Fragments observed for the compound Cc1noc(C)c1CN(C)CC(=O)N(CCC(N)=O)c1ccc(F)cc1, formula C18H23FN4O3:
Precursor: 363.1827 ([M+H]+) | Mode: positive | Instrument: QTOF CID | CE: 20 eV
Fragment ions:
tall, above 30% of base peak	110.060 [C6H8NO+] 153.103 [C8H13N2O+] 183.093 [C9H12FN2O+] 254.130 [C12H17FN3O2+] 363.183 [C18H24FN4O3+]
medium, 5-30%	237.104 [C12H14FN2O2+] 266.131 [C13H17FN3O2+]
short, below 5%	235.089 [C12H12FN2O2+]
CCS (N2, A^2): 182.1
